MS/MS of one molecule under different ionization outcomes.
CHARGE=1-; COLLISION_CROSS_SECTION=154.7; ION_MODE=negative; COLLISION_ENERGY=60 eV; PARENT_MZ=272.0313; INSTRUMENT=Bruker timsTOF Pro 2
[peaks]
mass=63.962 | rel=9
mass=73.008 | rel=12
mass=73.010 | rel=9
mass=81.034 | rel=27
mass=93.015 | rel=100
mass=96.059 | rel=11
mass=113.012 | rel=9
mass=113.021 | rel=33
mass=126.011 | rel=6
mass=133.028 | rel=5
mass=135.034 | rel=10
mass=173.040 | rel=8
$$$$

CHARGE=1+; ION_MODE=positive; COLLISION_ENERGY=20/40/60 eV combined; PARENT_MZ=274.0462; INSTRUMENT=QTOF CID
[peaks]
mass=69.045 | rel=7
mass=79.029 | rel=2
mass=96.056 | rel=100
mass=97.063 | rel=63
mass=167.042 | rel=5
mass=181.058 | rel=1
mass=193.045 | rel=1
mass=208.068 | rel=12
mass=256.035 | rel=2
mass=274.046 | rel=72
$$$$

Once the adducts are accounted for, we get 273.0386 from 272.0313 as [M-H]-; 273.0389 from 274.0462 as [M+H]+.
Question: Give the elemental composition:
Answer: C10H9F2N3O2S
Question: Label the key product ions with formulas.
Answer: from the [M+H]+ precursor, 96.056 C4H6N3+, 69.045 C3H5N2+
Question: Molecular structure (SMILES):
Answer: Cn1ccc(NS(=O)(=O)c2ccc(F)cc2F)n1
Question: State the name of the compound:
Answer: 2,4-difluoro-N-(1-methyl-1H-pyrazol-3-yl)benzene-1-sulfonamide
